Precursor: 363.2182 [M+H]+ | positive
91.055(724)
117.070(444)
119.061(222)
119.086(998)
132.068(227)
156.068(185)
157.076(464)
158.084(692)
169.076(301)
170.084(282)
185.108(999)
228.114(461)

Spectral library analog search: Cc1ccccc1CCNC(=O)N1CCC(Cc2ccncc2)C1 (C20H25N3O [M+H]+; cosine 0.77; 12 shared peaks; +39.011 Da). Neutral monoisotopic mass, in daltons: 362.2107. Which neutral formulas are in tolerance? C22H26N4O (+0.7 ppm), C12H24F2N10O (+1.8 ppm), C9H28F2N10OS (-7.5 ppm), C16H30F4O4 (+8.0 ppm), C12H29F3N6OS (+9.3 ppm); 38 CHNOPSFCl formulas within 10 ppm. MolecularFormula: C22H26N4O. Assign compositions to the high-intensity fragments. 185.108 C12H13N2+, 119.086 C9H11+, 91.055 C7H7+. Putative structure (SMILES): Cc1ccccc1C(C)NC(=O)N1CCC(c2nc3ccccc3[nH]2)CC1. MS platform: Bruker timsTOF Pro 2. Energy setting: 60 eV. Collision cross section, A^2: 182.4.
